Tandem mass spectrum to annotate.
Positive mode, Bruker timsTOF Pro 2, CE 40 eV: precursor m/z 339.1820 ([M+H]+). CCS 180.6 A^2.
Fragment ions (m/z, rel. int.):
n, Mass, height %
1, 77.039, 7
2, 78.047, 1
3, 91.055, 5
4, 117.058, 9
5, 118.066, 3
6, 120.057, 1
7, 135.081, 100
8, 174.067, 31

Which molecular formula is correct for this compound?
C19H22N4O2
Compound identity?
5-({[(4-methoxy-3-methylphenyl)methyl](methyl)amino}methyl)-1-phenyl-1H-1,2,3-triazol-4-ol
Best-matching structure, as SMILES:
N(C)(Cc1ccc(OC)c(C)c1)Cc1c(O)nnn1-c1ccccc1
